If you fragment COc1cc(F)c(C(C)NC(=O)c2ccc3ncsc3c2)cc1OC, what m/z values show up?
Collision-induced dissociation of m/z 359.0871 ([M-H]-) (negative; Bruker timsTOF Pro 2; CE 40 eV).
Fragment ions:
**tall (> 30 %)** 329.041 [C16H10FN2O3S-], 309.035 [C16H9N2O3S-], 294.011, 266.024, 159.002 [C8H3N2S-], 140.028 [C7H5FO2-], 135.045 [C8H7O2-], 134.007 [C7H4NS-]
**medium (5–30 %)** 314.017, 282.023, 268.007, 267.001, 237.049, 224.016, 210.039, 194.027, 176.017 [C9H6NOS-], 155.051 [C8H8FO2-], 125.004
**short (≤ 5 %)** 174.020
